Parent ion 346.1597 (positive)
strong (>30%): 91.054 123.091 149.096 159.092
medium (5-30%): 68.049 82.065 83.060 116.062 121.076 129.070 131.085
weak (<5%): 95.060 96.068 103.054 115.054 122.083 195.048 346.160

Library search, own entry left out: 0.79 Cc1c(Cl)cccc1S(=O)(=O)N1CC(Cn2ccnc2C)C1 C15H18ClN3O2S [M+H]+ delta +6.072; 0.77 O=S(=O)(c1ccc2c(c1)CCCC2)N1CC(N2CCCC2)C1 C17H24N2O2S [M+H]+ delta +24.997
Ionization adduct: [M+H]+
Monoisotopic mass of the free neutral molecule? 345.1511
Candidate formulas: C15H24FN3O3S (+0.5 ppm), C16H28NO3PS (-0.9 ppm), C13H26F2NO5P (+2.2 ppm), C10H25ClFN7OS (+3.0 ppm), C18H23N3O2S (+3.8 ppm); 30 CHNOPSFCl formulas within 5 ppm
Elemental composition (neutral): C18H23N3O2S
Parent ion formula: C18H24N3O2S+
Propose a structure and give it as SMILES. Cc1nccn1CC1CN(S(=O)(=O)c2ccc3c(c2)CCCC3)C1
Which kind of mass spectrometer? Orbitrap ID-X
Collision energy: 60% (normalized)
